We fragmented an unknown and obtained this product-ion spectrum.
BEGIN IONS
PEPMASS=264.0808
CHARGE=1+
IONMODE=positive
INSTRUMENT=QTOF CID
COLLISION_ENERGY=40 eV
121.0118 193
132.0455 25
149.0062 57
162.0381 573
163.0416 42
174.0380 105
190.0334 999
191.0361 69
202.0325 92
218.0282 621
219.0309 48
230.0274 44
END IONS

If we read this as [M+H]+, the neutral should be 264.0808 - 1.0073 = 263.0735 Da.
Formula: C12H13N3O2S, +2.6 ppm, RDBE 8 (one of 30 candidates at 10 ppm).
Interpreting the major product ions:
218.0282 C11H8NO2S+, loss of CH6N2
202.0325 C11H8NOS+, loss of CH6N2O
190.0334 C10H8NOS+, loss of C2H6N2O
174.0380 C10H8NS+, loss of C2H6N2O2
162.0381 C9H8NS+, loss of C3H6N2O2
Portions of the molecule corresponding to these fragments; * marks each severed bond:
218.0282 *Cc1nc(-c2ccc(O)c(C(*)=O)c2)cs1
202.0325 *CCc1nc(-c2ccc(O)c(*)c2)cs1
190.0334 *Cc1nc(-c2ccc(O)c(*)c2)cs1
Final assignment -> 5-[2-(2-aminoethyl)-1,3-thiazol-4-yl]-2-hydroxybenzamide, C12H13N3O2S, NCCc1nc(-c2ccc(O)c(C(N)=O)c2)cs1
